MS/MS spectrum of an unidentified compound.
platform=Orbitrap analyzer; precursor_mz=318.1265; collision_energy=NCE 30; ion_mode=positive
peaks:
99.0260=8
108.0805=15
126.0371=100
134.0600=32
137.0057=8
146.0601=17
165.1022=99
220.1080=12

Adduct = [M+H]+
Formula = C16H19N3O2S
Smiles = c1(C)cc(C(=O)NC)ccc1NC(=O)C(N)Cc1cccs1
Name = 4-[2-amino-3-(thiophen-2-yl)propanamido]-N,3-dimethylbenzamide
